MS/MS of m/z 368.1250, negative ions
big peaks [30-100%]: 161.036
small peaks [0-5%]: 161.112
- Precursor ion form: [M-H]-
- What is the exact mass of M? 369.1325
- Formula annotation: C19H19N3O5
- Fragmentation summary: 161.036 C8H5N2O2-
- Double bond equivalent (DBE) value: 12
- In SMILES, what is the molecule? COc1ccc(OC)c(NC(=O)CCn2[nH]c(=O)c3ccccc3c2=O)c1
- MS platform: Bruker timsTOF Pro 2
- Collision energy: 20 eV
- CCS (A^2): 187.0
